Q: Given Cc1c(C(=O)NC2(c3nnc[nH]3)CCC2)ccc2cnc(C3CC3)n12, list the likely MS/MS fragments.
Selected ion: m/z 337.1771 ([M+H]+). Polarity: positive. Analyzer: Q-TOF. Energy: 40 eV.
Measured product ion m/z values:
132.0451  3
144.0808  3
156.0688  15 [C10H8N2+]
170.0845  3 [C11H10N2+]
171.0922  18 [C11H11N2+]
199.0875  100 [C12H11N2O+]
309.1465  6 [C16H17N6O+]
337.1780  2 [C18H21N6O+]
Collision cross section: 187.1
